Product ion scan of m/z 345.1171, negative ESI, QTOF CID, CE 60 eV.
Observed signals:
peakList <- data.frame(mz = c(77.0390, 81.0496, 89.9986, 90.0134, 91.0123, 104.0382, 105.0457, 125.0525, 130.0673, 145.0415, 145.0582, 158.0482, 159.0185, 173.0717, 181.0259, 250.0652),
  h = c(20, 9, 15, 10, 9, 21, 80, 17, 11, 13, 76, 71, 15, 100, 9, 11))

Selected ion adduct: [M-H]-. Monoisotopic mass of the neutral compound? 346.1241. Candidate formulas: C17H16F2N4O2 (+0.7 ppm), C10H23ClN4O7 (-3.3 ppm), C17H19FN4OS (-5.7 ppm); 82 CHNOPSFCl formulas within 10 ppm. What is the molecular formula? C17H16F2N4O2. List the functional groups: amide, benzene ring, pyrazole. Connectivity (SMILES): Cc1nn(CC(F)F)cc1C(=O)Nc1ccc2nc(C3CC3)oc2c1. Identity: N-(2-cyclopropyl-1,3-benzoxazol-6-yl)-1-(2,2-difluoroethyl)-3-methyl-1H-pyrazole-4-carboxamide.
